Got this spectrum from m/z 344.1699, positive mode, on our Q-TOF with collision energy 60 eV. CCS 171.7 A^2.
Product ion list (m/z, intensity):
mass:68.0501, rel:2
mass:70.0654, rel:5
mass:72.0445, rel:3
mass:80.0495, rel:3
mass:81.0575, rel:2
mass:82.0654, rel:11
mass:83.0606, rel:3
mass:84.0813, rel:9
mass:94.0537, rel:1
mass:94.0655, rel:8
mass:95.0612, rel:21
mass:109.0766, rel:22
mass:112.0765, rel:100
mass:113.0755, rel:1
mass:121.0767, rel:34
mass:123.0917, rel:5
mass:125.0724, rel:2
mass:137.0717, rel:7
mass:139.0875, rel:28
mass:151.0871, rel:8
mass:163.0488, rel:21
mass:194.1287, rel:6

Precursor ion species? [M+H]+
What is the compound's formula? C15H20F3N5O
Proposed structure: n1ccn(CC(F)(F)F)c1CN1CCOC(Cn2cc(C)cn2)C1
